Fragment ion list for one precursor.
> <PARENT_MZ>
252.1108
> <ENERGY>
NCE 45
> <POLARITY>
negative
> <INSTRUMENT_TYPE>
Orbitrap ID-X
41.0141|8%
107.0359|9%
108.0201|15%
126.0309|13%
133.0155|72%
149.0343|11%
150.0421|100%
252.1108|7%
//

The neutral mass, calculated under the [M-H]- assumption, is 252.1108 + 1.0073 = 253.1181 Da.
With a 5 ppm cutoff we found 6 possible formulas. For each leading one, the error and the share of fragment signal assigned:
C7H16FN5O4 -2.2 ppm, 3%
C10H15N5O3 +2.3 ppm, 100%
C10H23NO2S2 +4.2 ppm, 32%
m/z 107.0359 fits C4H3N4- from C10H15N5O3 but has no sub-formula in C10H23NO2S2.
The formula C10H15N5O3 best accounts for the observed fragments, at +2.3 ppm and RDBE 6.
Explaining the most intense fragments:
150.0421 C5H4N5O-, loss of C5H10O2
149.0343 C5H3N5O-, loss of C5H11O2
133.0155 C5HN4O-, loss of C5H13NO2
107.0359 C4H3N4-, loss of C6H11NO3
Fragment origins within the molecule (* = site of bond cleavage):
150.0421 *n1cnc2c(=O)nc(N)[nH]c21
149.0343 *n1cnc2c(=O)nc(N)[nH]c21
133.0155 *c1nc(=O)c2ncn(*)c2[nH]1
What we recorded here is Omaciclovir, with formula C10H15N5O3 and SMILES n1c(N)[nH]c2c(ncn2CC(CO)CCO)c1=O.
